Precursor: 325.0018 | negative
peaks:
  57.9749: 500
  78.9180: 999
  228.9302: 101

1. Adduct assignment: [M-H]-
2. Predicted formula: C13H15BrN2OS
3. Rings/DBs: 7
4. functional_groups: amide, benzene ring, pyrrolidine, aryl bromide
5. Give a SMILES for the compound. Cc1ccc(C(=O)NC(=S)N2CCCC2)cc1Br
6. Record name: 3-bromo-4-methyl-N-(1-pyrrolidinylcarbothioyl)benzamide
7. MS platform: Orbitrap ID-X
8. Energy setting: NCE 45%
